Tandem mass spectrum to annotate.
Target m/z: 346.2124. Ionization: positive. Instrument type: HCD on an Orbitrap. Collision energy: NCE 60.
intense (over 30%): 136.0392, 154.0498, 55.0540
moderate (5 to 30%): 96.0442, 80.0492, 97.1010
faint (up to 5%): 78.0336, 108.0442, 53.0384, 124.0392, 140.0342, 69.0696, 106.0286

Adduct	[M+H]+
Formula	C19H27N3O3
Smiles	COc1ncccc1C(=O)N1CCN(C(=O)CC2CCCCC2)CC1
